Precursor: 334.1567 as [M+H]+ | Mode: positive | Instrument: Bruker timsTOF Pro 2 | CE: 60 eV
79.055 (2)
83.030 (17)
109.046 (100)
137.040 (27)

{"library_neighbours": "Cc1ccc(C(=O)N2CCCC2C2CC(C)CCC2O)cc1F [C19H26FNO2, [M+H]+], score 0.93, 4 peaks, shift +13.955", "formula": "C17H20FN3O3", "groups": "amide, alcohol, benzene ring, aryl fluoride", "smiles": "Cc1noc(C2CC(O)C(CNC(=O)c3cccc(F)c3C)C2)n1"}
